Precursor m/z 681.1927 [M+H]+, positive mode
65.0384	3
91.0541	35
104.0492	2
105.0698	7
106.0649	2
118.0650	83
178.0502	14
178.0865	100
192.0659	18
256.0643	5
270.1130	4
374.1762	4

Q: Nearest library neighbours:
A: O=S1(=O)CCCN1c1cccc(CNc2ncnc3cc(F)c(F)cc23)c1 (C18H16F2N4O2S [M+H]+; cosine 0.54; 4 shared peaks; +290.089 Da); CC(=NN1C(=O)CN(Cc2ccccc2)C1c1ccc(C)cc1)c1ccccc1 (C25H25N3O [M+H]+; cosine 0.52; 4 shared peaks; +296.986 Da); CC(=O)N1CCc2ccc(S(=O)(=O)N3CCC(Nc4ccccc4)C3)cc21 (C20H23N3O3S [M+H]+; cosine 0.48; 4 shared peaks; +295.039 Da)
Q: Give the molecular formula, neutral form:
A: C34H36N2O9S2
Q: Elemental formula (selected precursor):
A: C34H37N2O9S2+
Q: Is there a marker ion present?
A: 91.0541 = benzyl/tropylium
Q: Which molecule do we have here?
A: PTP1B-IN-2
Q: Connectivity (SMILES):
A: COC(=O)CN(c1ccc(CN(c2ccc(OCc3ccc(C)cc3)c(C(=O)OC)c2)S(=O)(=O)Cc2ccccc2)cc1)S(C)(=O)=O
Q: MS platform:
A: Orbitrap ID-X
Q: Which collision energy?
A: merged NCE 15/20/60
